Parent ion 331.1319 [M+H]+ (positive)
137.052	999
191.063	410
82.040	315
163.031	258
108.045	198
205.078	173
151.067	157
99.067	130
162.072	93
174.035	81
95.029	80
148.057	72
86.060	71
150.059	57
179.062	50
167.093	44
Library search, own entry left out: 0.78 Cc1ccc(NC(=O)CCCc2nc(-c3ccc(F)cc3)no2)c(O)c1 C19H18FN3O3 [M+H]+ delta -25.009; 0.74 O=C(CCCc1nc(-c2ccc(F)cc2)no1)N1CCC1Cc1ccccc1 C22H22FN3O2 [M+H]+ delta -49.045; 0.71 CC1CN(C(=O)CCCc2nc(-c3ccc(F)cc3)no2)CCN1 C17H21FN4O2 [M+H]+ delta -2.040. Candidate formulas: C15H15FN6O2 (+1.7 ppm), C11H20F2N2O7 (+2.3 ppm), C15H24ClN2O2P (-5.4 ppm), C14H22F4O2S (-9.2 ppm), C12H16F6N4 (-10.0 ppm); 64 CHNOPSFCl formulas within 10 ppm. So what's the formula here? C15H15FN6O2. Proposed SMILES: O=C(CCCc1nc(-c2ccc(F)cc2)no1)NCc1c[nH]nn1. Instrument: Bruker timsTOF Pro 2. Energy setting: 40 eV. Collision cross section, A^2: 174.8.
